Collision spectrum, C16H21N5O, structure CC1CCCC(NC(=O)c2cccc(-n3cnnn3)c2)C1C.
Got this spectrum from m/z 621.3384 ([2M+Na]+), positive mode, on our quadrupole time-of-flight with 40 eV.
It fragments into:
ProductMz,Abund [%],assignment
94.0676,3,
115.0541,3,
266.1286,5,
322.1622,100,C16H21N5NaO+
Collision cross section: 254.6
